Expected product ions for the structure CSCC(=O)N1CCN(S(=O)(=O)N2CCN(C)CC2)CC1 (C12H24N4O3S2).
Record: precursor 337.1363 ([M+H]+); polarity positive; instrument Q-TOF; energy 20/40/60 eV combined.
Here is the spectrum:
LARGE, >30% | 99.092 [C5H11N2+]; 163.055 [C5H11N2O2S+]
MEDIUM, 5-30% | 97.077 [C5H9N2+]; 165.050 [C8H9N2S+]; 337.136 [C12H25N4O3S2+]
SMALL, <5% | 70.066 [C4H8N+]; 98.084 [C5H10N2+]
